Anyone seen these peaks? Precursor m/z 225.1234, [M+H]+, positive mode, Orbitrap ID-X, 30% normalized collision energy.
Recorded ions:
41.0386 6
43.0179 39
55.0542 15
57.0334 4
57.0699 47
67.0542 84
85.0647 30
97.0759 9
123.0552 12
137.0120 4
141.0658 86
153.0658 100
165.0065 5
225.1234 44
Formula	C11H16N2O3
Smiles	Cc1nn(C2CCOCC2)c(C)c1C(=O)O
